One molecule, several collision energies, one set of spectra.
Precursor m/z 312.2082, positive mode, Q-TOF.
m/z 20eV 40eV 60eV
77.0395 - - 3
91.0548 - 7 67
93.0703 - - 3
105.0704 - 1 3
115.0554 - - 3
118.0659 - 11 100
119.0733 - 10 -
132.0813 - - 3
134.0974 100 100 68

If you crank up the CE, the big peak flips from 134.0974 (C9H12N+) to 118.0659 (C8H8N+).
1. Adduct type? [M+H]+
2. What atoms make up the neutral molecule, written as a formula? C19H25N3O
3. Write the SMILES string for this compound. C(c1ccccc1N(C)C)N(C)Cc1ccc(C(=O)NC)cc1
